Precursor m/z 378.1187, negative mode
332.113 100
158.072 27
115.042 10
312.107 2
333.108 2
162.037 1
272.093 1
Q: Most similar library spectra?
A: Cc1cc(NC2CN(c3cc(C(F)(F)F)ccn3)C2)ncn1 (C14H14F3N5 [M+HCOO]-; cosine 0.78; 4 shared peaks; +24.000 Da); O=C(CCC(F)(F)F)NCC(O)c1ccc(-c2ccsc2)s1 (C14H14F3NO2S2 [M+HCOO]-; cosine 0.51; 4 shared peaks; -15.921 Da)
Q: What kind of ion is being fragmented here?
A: [M+HCOO]-
Q: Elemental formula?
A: C16H14F3N5
Q: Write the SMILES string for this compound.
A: Cn1cc(CNc2cc(C(F)(F)F)ccn2)c(-c2ccncc2)n1
Q: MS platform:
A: Bruker timsTOF Pro 2
Q: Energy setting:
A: 20/40/60 eV combined
Q: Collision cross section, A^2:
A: 199.8
